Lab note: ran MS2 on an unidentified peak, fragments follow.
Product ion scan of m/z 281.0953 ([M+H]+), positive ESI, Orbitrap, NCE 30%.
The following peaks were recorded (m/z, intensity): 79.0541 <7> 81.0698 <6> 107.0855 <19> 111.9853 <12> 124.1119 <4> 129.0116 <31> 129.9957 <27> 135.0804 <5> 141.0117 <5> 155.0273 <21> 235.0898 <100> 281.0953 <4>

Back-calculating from [M+H]+, 281.0953 - 1.0073 yields a neutral mass of 280.0880 Da.
At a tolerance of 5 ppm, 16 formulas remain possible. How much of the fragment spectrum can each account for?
C13H16N2O3S -0.5 ppm, 100%
C12H18ClFO4 +0.9 ppm, 78%
C11H18FO5P +1.6 ppm, 58%
C10H17FN2O4S -4.6 ppm, 58%
The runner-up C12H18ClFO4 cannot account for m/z 111.9853, which C13H16N2O3S explains as C4H2NOS+.
Record: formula C13H16N2O3S; mass accuracy -0.5 ppm; RDBE 7; chosen by fragment support.
Fragments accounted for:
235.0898 C12H15N2OS+, loss of formic acid (or H2O + CO) (CH2O2)
155.0273 C6H7N2OS+, loss of C7H10O2
129.0116 C4H5N2OS+, loss of C9H12O2
111.9853 C4H2NOS+, loss of C9H15NO2
107.0855 C8H11+, loss of C5H6N2O3S
Which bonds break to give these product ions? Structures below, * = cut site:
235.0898 *C1CC2CCCCC2N1C(=O)c1cscn1
129.0116 *N(*)C(=O)c1cscn1
111.9853 *C(=O)c1cscn1
Pretty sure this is O=C(O)C1CC2CCCCC2N1C(=O)c1cscn1 - formula checks out as C13H16N2O3S.
